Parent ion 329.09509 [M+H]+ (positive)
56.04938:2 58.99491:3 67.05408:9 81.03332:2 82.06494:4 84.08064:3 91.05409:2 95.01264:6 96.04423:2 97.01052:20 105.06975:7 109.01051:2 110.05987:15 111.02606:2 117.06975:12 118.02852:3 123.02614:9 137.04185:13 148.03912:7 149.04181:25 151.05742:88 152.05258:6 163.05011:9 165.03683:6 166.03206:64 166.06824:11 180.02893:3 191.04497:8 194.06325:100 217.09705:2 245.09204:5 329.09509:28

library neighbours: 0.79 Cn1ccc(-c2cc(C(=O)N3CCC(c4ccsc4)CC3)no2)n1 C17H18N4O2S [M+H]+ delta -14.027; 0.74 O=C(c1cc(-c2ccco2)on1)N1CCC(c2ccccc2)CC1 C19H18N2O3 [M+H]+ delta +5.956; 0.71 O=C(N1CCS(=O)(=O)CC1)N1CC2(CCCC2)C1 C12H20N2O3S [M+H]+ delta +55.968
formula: C17H16N2O3S
rdbe: 11
smiles: O=C(c1cc(-c2ccco2)on1)N1CCC(c2cccs2)CC1
instrument: Orbitrap ID-X
collision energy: NCE 30%
